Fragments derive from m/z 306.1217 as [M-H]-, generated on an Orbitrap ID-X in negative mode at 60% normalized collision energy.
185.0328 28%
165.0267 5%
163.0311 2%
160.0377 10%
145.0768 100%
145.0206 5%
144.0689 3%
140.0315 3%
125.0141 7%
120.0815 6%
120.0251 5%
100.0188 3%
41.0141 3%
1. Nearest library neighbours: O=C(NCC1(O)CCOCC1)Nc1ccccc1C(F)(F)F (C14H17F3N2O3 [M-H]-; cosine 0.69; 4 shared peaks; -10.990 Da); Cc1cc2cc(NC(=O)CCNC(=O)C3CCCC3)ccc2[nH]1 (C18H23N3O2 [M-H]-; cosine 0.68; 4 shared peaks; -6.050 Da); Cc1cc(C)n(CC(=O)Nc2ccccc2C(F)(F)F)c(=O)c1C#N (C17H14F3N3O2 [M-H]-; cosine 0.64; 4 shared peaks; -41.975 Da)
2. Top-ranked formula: C16H16F3N3
3. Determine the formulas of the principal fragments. 185.0328 C8H4F3N2-, 165.0267 C8H3F2N2-, 145.0768 C9H9N2-, 145.0206 C8H2FN2-, 120.0815 C8H10N-, 100.0188 C7H2N-
4. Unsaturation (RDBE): 9
5. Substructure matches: aniline nitrogen, guanidine, benzene ring, trifluoromethyl
6. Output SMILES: Cc1cc(C)cc(NC(N)=Nc2ccccc2C(F)(F)F)c1
7. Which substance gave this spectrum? 1A-116
